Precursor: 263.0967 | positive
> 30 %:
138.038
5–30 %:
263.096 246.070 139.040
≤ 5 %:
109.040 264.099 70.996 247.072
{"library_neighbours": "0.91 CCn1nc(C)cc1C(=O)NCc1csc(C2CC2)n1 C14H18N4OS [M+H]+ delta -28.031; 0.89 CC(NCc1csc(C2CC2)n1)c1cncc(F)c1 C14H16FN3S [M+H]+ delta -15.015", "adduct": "[M+H]+", "candidate_formulas": "C12H14N4OS (+2.3 ppm), C8H14N4O6 (-7.3 ppm), C11H18O5S (+7.4 ppm), C14H12F2N2O (-9.0 ppm); 23 CHNOPSFCl formulas within 10 ppm", "formula": "C12H14N4OS", "fragments": "246.070 C12H12N3OS+; 138.038 C7H8NS+; 109.040 C5H5N2O+", "smiles": "Cn1ccc(C(=O)NCc2csc(C3CC3)n2)n1", "instrument": "Bruker timsTOF Pro 2", "collision_energy": "20 eV", "ccs": "159.1"}
